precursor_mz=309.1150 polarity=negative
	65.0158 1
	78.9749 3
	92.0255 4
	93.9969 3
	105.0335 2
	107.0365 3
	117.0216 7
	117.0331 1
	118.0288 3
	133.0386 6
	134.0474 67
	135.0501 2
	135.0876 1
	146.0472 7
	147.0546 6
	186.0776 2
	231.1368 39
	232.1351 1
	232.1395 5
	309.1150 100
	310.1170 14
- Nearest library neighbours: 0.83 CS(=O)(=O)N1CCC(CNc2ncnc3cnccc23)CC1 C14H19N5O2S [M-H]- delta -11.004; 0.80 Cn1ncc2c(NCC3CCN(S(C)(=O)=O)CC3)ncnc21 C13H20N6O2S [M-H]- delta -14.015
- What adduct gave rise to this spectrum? [M-H]-
- Neutral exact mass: 310.1212
- Formula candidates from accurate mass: C12H18N6O2S (+3.5 ppm), C11H20ClF5N2 (-4.0 ppm), C19H19ClN2 (-4.5 ppm), C9H16F2N6O4 (+7.0 ppm); 41 CHNOPSFCl formulas within 10 ppm
- Anyone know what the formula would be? C12H18N6O2S
- Fragment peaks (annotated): 231.1368 C11H15N6-, 146.0472 C6H4N5-, 134.0474 C5H4N5-, 117.0216 C5HN4-, 93.9969 CH4NO2S-
- Annotated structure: CS(=O)(=O)N1CCC(CNc2ncnc3[nH]ncc23)CC1
- Instrument: Bruker timsTOF Pro 2
- Which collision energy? 20/40/60 eV combined
- CCS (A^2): 171.2
